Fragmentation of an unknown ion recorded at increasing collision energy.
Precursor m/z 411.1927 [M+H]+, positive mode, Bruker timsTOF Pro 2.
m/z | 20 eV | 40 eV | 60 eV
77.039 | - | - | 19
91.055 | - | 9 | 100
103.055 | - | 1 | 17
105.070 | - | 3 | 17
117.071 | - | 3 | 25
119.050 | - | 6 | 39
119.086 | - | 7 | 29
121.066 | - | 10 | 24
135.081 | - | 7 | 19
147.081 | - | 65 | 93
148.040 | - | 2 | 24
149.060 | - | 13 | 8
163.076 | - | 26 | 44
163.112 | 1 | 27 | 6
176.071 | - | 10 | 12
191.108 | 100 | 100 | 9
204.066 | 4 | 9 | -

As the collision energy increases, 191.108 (C12H15O2+) gives way to 91.055 (C7H7+) as the dominant ion.
{"fragments": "191.108 C12H15O2+; 176.071 C10H10NO2+; 163.112 C11H15O+; 163.076 C10H11O2+; 149.060 C9H9O2+; 148.040 C8H6NO2+; 147.081 C10H11O+; 135.081 C9H11O+", "formula": "C23H26N2O5", "smiles": "CCOc1cc2c(cc1CNC(=O)CCCn1c(=O)oc3ccccc31)OC(C)C2"}
